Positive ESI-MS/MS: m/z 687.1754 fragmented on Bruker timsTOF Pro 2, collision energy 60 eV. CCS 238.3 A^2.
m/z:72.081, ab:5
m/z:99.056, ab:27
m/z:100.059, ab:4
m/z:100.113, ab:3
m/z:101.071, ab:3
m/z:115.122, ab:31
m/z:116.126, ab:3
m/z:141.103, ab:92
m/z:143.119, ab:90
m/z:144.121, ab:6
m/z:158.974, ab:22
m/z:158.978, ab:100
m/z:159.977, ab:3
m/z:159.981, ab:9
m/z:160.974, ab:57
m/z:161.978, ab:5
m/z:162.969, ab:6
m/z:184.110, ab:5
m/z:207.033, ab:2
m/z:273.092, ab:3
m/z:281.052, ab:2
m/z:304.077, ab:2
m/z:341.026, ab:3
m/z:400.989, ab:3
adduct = [2M+H]+
formula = C15H19Cl2N3O2
rdbe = 7
smiles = CC(C)N1CCN(C(=O)NCc2ccc(Cl)c(Cl)c2)CC1=O
name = N-[(3,4-dichlorophenyl)methyl]-3-oxo-4-(propan-2-yl)piperazine-1-carboxamide
